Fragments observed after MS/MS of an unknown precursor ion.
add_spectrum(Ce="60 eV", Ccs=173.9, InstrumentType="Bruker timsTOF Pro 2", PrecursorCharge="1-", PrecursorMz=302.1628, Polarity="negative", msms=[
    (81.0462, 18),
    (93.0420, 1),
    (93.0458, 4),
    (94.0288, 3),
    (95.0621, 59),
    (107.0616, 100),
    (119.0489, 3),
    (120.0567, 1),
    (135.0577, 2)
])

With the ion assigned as [M-H]-, the free molecule has mass 302.1628 + 1.0073 = 303.1701.
Of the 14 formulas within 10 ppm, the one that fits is C15H21N5O2 (+1.8 ppm, RDBE 8).
My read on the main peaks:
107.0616 C6H7N2-, loss of C9H13N3O2
95.0621 C5H7N2-, loss of C10H13N3O2
94.0288 C5H4NO-, loss of C10H16N4O
93.0458 C5H5N2-, loss of C10H15N3O2
81.0462 C4H5N2-, loss of C11H15N3O2
Here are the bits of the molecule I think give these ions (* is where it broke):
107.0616 *Cn1nc(C)cc1C
95.0621 *n1nc(C)cc1C
93.0458 *n1nc(C)cc1C
81.0462 *c1ccnn1C
Formula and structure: C15H21N5O2; Cc1cc(C)n(CC(=O)NC2CCOC2c2ccnn2C)n1
Positional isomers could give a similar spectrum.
